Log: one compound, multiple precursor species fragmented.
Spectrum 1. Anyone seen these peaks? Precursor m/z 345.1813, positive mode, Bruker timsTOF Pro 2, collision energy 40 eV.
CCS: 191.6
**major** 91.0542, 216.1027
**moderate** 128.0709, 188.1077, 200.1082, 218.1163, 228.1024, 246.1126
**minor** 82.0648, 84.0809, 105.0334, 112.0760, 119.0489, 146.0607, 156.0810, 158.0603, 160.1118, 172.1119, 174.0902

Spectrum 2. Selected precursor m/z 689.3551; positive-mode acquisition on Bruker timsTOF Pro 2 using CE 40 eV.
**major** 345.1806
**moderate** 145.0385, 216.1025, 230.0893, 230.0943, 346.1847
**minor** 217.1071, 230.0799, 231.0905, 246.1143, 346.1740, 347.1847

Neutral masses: 344.1740 from 345.1813 as [M+H]+; 344.1739 from 689.3551 as [2M+H]+.
Q: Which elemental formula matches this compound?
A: C19H24N2O4
Q: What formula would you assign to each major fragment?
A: from the [2M+H]+ precursor, 345.1806 C19H25N2O4+, 216.1025 C13H14NO2+, 145.0385 C8H5N2O+
Q: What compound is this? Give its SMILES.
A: O=C(O)C1CCN(C(=O)c2ccc(CN3CCCCC3=O)cc2)CC1
